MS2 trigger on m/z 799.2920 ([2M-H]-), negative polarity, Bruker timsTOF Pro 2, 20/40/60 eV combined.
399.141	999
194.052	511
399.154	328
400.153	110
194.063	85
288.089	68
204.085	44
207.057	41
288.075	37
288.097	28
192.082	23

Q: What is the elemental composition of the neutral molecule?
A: C21H19F3N4O
Q: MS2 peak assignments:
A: 194.052 C9H6F2N3-
Q: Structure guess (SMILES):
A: O=C(Nc1ccc(F)cc1)C1CCN(c2nc(C(F)F)nc3ccccc23)CC1
